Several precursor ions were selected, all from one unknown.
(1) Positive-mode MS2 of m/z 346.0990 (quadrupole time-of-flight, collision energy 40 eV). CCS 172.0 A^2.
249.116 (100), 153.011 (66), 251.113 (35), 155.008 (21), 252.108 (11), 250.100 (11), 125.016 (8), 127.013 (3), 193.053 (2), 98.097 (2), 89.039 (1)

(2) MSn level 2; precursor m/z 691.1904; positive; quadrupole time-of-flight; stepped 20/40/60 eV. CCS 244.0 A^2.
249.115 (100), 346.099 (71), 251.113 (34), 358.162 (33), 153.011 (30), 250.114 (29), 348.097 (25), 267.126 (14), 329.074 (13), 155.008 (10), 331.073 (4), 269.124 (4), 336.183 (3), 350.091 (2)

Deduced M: 345.0917 from 346.0990 as [M+H]+, 345.0916 from 691.1904 as [2M+H]+.
- Which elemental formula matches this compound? C14H20ClN3O3S
- Interpreted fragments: from the [2M+H]+ precursor, 346.099 C14H21ClN3O3S+, 267.126 C14H20ClN2O+, 249.115 C14H18ClN2+, 153.011 C8H6ClO+
- Putative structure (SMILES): O=S(N)(=O)NCC1CCCCN1C(=O)c1ccc(C)cc1Cl
